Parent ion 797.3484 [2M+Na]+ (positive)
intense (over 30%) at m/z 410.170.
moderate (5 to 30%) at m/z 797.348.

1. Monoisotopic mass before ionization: 387.1794
2. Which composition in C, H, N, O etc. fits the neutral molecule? C20H25N3O5
3. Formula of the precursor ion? C40H50N6NaO10+
4. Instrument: Bruker timsTOF Pro 2
5. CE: 20 eV
6. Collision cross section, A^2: 281.2
